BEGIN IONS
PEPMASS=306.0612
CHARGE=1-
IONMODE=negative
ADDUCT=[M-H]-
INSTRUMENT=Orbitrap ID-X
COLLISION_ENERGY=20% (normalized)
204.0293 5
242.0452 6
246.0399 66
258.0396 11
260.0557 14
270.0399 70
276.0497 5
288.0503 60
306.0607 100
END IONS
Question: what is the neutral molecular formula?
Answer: C14H13NO7
Question: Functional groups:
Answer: lactam; phenol; alcohol; benzene ring
Question: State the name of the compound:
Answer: Narciclasine
Question: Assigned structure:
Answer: O=C1NC2C(=CC(O)C(O)C2O)c2cc3c(c(O)c21)OCO3
Question: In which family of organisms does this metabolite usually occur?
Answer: Amaryllidaceae
